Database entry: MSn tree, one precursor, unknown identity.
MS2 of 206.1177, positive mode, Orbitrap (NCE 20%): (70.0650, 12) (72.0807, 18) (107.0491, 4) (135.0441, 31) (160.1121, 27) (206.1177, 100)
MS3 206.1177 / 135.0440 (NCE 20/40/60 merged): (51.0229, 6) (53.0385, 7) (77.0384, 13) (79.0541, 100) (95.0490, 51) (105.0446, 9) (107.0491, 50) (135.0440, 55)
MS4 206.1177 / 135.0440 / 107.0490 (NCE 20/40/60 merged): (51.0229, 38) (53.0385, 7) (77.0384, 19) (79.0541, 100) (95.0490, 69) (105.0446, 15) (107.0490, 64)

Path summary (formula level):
C12H16NO2+, minus C4H9N gives C8H7O2+, minus CO gives C7H7O+
1. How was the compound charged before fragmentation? [M+H]+
2. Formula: C12H15NO2
3. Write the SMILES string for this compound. O=C(O)C(c1ccccc1)N1CCCC1
